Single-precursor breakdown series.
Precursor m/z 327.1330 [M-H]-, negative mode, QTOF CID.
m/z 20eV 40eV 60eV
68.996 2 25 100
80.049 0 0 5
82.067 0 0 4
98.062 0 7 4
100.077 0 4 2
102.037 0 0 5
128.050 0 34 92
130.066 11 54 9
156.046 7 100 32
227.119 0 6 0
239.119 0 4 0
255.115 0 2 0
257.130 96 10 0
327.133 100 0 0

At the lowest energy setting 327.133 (C16H18F3N2O2-) is the base peak; at the highest, 68.996 (CF3-) is.
Major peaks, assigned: 257.130 C15H17N2O2-, 156.046 C10H6NO-, 130.066 C9H8N-, 128.050 C9H6N-, 68.996 CF3-. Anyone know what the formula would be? C16H19F3N2O2. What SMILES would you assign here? O=C(NC1(C(F)(F)F)CCc2ccccc21)N1CCCC1CO. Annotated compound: 2-(hydroxymethyl)-N-[1-(trifluoromethyl)-2,3-dihydro-1H-inden-1-yl]pyrrolidine-1-carboxamide.
